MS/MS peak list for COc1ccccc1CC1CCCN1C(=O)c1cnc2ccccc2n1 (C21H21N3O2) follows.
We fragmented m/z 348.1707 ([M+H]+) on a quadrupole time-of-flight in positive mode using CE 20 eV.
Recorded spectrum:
121.0654:398[C8H9O+] 174.0667:118[C9H8N3O+] 175.1123:220[C12H15O+] 186.0666:330[C10H8N3O+] 190.1232:90[C12H16NO+] 240.1138:126[C14H14N3O+] 251.1186:214 348.1715:999[C21H22N3O2+]
Collision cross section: 176.8
